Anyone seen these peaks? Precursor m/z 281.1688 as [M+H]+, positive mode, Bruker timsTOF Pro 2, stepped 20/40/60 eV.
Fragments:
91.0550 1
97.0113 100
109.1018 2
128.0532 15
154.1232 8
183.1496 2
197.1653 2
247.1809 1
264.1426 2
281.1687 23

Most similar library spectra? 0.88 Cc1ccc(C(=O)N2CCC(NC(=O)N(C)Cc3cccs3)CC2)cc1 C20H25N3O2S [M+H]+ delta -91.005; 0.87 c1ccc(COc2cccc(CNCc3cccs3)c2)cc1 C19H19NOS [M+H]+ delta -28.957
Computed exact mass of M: 280.1609
Possible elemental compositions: C15H24N2OS (+2.1 ppm), C16H25O2P (+8.2 ppm), C17H22F2O (-8.4 ppm), C12H28N2OS2 (-9.9 ppm); 16 CHNOPSFCl formulas within 10 ppm
Empirical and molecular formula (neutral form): C15H24N2OS
Fragment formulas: 154.1232 C9H16NO+, 128.0532 C6H10NS+, 97.0113 C5H5S+
Substructures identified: amide, primary amine, thiophene
Which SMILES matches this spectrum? CN(Cc1cccs1)C(=O)C1CCCCCCC1N
